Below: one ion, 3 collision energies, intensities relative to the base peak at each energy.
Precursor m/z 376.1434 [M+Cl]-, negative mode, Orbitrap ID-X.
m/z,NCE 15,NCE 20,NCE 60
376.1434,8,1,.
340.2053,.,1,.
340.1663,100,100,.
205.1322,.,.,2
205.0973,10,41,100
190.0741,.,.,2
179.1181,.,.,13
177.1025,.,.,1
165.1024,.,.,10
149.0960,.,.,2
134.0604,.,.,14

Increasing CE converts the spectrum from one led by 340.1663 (C19H22N3O3-) to one led by 205.0973 (C11H13N2O2-).
1. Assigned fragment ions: 340.1663 C19H22N3O3-, 205.0973 C11H13N2O2-, 179.1181 C10H15N2O-
2. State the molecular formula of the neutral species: C19H23N3O3
3. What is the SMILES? c1c(NC(=O)Cn2c(C)nc(C(C)(C)C)cc2=O)cccc1C(C)=O
